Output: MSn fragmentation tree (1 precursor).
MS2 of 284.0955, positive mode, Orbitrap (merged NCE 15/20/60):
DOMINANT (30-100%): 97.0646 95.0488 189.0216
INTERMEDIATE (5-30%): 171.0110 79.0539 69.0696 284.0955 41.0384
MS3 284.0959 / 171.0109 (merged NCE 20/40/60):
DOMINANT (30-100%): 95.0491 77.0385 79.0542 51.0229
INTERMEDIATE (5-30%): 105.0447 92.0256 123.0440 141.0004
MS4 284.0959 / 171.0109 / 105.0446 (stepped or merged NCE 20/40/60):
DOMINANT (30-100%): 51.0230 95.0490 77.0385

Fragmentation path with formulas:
C13H18NO4S+, minus C6H11NO gives C7H7O3S+
{"adduct": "[M+H]+", "formula": "C13H17NO4S", "smiles": "COc1ccccc1S(=O)(=O)NC(=O)C1CC1(C)C"}
